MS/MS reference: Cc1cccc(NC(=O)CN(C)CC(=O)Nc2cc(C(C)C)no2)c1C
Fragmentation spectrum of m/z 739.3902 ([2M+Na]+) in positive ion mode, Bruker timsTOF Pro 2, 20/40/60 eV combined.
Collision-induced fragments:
[227.1157|6 = C12H16N2NaO+, 298.1196|8, 312.1321|3, 381.1893|100 = C19H26N4NaO3+]
